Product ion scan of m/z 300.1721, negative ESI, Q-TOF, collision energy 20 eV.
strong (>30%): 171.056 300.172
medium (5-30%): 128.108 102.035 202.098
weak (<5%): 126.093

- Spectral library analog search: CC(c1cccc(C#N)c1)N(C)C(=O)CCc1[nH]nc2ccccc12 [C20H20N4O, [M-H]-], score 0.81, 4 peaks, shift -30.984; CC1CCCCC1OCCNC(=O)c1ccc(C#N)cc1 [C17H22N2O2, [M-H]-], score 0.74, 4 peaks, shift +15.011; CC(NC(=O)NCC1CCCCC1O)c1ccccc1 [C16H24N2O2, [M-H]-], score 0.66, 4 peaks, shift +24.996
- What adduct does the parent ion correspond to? [M-H]-
- What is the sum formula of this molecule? C17H23N3O2
- Major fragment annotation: 202.098 C11H12N3O-, 171.056 C10H7N2O-, 128.108 C7H14NO-, 126.093 C7H12NO-, 102.035 C7H4N-
- Putative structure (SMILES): CC(NC(=O)N(C)CC1CCCC1O)c1cccc(C#N)c1
